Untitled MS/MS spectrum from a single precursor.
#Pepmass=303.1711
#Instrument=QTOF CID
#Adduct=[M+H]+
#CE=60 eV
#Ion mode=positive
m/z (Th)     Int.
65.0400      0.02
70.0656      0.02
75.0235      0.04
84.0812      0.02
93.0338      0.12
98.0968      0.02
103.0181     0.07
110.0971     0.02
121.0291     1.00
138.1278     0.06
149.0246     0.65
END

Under [M+H]+, neutral M equals 303.1711 - 1.0073 = 302.1638 Da.
My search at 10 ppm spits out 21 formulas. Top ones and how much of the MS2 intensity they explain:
C10H22N8OS +0.3 ppm, 97%
C17H22N2O3 +2.6 ppm, 100%
C11H23N6O2P +6.0 ppm, 97%
Scoring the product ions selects C17H22N2O3 (mass error +2.6 ppm, RDBE 8).
Fragment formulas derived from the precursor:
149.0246 C8H5O3+, loss of C9H18N2
138.1278 C9H16N+, loss of C8H7NO3
121.0291 C7H5O2+, loss of C10H18N2O
103.0181 C7H3O+, loss of C10H20N2O2
93.0338 C6H5O+, loss of C11H18N2O2
75.0235 C6H3+, loss of C11H20N2O3
Best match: C(=O)(O)c1cccc(C(=O)N2CCC(N3CCCC3)C2C)c1 [C17H22N2O3]
